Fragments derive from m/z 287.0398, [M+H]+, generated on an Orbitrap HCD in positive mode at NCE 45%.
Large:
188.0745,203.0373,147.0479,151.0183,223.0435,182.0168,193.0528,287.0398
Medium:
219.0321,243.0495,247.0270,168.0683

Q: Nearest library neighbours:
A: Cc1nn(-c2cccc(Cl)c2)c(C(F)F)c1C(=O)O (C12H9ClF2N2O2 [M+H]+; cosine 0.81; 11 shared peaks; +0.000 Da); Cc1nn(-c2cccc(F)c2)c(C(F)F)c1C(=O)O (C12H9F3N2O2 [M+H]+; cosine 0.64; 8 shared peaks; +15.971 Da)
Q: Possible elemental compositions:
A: C12H9ClF2N2O2 (+1.6 ppm), C11H9F2N2O3P (+2.2 ppm), C6H10F4O8 (+4.7 ppm), C11H14Cl2F2O2 (-4.8 ppm), C12H11FO5S (+4.9 ppm); 26 CHNOPSFCl formulas within 5 ppm
Q: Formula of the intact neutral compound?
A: C12H9ClF2N2O2
Q: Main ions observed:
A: 223.0435 C11H9ClFN2+, 203.0373 C11H8ClN2+, 188.0745 C11H9FN2+
Q: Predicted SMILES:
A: Cc1nn(-c2ccccc2Cl)c(C(F)F)c1C(=O)O
